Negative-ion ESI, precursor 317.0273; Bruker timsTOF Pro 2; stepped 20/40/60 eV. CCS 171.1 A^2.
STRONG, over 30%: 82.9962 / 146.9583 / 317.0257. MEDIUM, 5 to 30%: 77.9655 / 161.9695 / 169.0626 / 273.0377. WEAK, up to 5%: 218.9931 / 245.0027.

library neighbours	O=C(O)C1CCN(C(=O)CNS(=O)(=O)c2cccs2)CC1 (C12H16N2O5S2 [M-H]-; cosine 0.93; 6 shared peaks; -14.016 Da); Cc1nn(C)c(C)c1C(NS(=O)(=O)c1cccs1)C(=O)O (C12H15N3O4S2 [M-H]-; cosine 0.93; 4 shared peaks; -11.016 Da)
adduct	[M-H]-
neutral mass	318.0344
candidate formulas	C11H14N2O5S2 (+0.5 ppm), C10H14Cl2F2N2O3 (-1.2 ppm), C9H15ClO10 (-2.5 ppm), C11H9ClF6N2 (-4.0 ppm); 92 CHNOPSFCl formulas within 10 ppm
formula	C11H14N2O5S2
fragments	169.0626 C7H9N2O3-, 161.9695 C4H4NO2S2-, 146.9583 C4H3O2S2-, 82.9962 C4H3S-, 77.9655 NO2S-
smiles	O=C(CNS(=O)(=O)c1cccs1)NC1CC(C(=O)O)C1
